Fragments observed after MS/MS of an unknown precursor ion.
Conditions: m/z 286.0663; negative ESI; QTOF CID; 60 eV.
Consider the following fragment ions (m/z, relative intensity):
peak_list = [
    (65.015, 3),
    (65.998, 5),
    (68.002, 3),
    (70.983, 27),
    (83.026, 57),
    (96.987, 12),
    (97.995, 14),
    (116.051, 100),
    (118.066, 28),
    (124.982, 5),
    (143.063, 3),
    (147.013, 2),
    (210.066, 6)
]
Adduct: [M-H]-
Which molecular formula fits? C14H13N3O2S
Any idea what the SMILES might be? C1CN(C(=O)c2csc(NC(C)=O)n2)c2ccccc21
